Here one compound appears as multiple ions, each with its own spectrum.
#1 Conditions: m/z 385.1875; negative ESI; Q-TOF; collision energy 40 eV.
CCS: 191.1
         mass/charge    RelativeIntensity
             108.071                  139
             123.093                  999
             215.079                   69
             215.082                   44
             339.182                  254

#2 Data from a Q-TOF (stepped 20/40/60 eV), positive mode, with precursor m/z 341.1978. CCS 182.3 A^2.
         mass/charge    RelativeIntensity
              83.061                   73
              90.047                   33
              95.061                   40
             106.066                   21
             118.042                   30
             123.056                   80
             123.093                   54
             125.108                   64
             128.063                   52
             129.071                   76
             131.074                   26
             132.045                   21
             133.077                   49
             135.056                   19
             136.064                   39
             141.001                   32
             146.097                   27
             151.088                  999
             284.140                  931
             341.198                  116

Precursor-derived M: 340.1893 from 385.1875 as [M+HCOO]-, 340.1905 from 341.1978 as [M+H]+.
formula	C19H24N4O2
fragments	from the [M+H]+ precursor, 284.140 C16H18N3O2+, 151.088 C8H11N2O+, 125.108 C7H13N2+, 123.056 C6H7N2O+, 83.061 C4H7N2+
smiles	Cc1n[nH]c(C(C)C)c1C(=O)NCc1ccc(C(=O)NC2CC2)cc1
name	N-{[4-(cyclopropylcarbamoyl)phenyl]methyl}-3-methyl-5-(propan-2-yl)-1H-pyrazole-4-carboxamide
